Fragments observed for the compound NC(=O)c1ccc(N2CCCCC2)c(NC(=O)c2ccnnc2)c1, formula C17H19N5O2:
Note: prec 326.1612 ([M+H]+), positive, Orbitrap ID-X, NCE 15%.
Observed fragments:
strong (>30%): 326.161 309.135 218.129
medium (5-30%): 201.102 109.040
weak (<5%): 244.108 216.113
